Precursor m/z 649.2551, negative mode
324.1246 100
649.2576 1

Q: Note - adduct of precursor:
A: [2M-H]-
Q: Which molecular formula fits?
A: C19H19NO4
Q: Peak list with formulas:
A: 324.1246 C19H18NO4-
Q: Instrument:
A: Bruker timsTOF Pro 2
Q: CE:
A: 20 eV
Q: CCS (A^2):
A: 255.1
